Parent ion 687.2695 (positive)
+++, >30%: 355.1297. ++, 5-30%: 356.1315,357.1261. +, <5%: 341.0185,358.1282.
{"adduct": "[2M+Na]+", "neutral_mass": "332.1406", "formula": "C14H24N2O5S", "rdbe": "4", "instrument": "Bruker timsTOF Pro 2", "collision_energy": "40 eV", "ccs": "241.2"}
